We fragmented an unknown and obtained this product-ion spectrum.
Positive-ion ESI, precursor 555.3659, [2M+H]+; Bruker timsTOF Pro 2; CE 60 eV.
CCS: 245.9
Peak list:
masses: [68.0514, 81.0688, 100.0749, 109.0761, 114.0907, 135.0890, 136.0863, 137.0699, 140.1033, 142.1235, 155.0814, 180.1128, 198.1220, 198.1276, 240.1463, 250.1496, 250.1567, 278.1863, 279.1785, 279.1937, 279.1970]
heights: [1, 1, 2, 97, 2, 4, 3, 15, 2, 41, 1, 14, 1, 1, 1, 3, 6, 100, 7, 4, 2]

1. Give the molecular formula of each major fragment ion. 278.1863 C15H24N3O2+, 180.1128 C9H14N3O+, 142.1235 C8H16NO+, 137.0699 C7H9N2O+, 109.0761 C6H9N2+
2. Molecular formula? C15H23N3O2
3. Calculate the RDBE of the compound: 6
4. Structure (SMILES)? Cc1n[nH]c(C)c1CC(=O)N1CCOCC1C1CCC1
